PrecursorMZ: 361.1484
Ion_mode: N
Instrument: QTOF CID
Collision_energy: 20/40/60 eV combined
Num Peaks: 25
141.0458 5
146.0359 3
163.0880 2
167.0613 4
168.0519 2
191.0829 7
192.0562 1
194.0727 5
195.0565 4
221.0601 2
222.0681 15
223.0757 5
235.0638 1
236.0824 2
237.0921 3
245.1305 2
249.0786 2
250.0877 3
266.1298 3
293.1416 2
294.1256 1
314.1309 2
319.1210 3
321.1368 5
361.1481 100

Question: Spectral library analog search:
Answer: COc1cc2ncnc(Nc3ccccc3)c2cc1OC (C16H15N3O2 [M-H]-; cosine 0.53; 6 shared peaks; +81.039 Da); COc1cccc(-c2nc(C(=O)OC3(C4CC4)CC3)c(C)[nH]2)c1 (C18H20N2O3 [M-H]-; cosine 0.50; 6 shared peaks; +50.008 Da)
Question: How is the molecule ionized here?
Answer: [M-H]-
Question: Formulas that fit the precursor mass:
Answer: C18H20F2N4O2 (+0.7 ppm), C17H27FO5S (-1.8 ppm), C14H29Cl2FN2O3 (+4.8 ppm), C10H25ClF2N8S (-6.3 ppm); 77 CHNOPSFCl formulas within 10 ppm
Question: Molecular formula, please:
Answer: C18H20F2N4O2
Question: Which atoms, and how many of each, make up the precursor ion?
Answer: C18H19F2N4O2-
Question: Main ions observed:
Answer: 321.1368 C18H17N4O2-, 195.0565 C12H7N2O-, 194.0727 C12H8N3-, 141.0458 C9H5N2-
Question: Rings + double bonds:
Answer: 10
Question: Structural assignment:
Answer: C(F)(F)c1c(NC(=O)C2CN(C3CCOC3)C2)cnn1-c1ccccc1
